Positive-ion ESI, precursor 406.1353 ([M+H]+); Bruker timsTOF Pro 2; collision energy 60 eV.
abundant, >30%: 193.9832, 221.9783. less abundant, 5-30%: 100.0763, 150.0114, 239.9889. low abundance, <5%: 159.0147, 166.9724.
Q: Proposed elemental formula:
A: C20H24ClN3O2S
Q: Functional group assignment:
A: amide, tertiary amine, benzene ring, piperidine, morpholine, thiazole, aryl chloride
Q: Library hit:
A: 4-{[(3R)-1-[2-(4-chlorophenyl)-1,3-thiazole-4-carbonyl]piperidin-3-yl]methyl}morpholine
Q: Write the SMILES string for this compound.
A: O=C(c1csc(-c2ccc(Cl)cc2)n1)N1CCCC(CN2CCOCC2)C1
